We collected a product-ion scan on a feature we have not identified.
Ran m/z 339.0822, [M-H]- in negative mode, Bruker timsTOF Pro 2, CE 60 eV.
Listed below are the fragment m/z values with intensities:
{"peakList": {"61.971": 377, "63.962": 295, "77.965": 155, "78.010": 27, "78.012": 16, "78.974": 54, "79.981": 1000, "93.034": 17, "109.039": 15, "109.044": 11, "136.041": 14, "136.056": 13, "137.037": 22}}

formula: C15H17FN2O4S
name: N-[2-(4-fluorophenyl)ethyl]-2,5-dimethyl-4-sulfamoylfuran-3-carboxamide
smiles: c1cc(CCNC(=O)c2c(C)oc(C)c2S(N)(=O)=O)ccc1F
